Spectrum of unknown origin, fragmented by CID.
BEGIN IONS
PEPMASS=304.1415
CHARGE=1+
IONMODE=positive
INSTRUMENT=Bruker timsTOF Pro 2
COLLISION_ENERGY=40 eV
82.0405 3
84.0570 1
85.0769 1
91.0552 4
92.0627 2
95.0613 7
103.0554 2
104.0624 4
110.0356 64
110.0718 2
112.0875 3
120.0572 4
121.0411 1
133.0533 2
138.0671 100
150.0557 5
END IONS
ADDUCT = [M+H]+
PRECURSOR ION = C14H18N5O3+
FORMULA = C14H17N5O3
GROUPS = nitro, urea, benzene ring, pyrazole
SMILES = n1(CC)cc(NC(=O)NCCc2ccc([N+](=O)[O-])cc2)cn1
